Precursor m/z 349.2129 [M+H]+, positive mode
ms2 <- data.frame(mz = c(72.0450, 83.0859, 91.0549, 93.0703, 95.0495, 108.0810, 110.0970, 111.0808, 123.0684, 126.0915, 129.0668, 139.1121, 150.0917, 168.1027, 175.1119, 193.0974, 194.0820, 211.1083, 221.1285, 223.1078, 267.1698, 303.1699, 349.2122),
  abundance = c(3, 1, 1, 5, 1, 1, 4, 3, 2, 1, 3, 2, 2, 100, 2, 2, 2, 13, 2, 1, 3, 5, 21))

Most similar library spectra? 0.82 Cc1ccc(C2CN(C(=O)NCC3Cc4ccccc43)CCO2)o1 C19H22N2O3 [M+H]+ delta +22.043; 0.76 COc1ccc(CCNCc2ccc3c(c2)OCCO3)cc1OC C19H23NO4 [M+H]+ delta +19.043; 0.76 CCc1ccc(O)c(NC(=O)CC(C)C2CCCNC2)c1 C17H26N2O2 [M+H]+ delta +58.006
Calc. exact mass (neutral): 348.2049
Possible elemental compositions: C12H28N8O2S (+0.1 ppm), C19H28N2O4 (+2.1 ppm), C9H26F2N8O4 (+3.2 ppm), C15H30FN4O2P (-9.8 ppm); 31 CHNOPSFCl formulas within 10 ppm
What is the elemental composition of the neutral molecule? C19H28N2O4
Which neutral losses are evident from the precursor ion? C2H6O (ethanol) to 303.1699
Canonical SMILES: CCOC1CC(NC(=O)N2CCOC(c3ccc(C)o3)C2)C12CCC2
Instrument: Bruker timsTOF Pro 2
Energy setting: 20 eV
CCS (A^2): 184.7
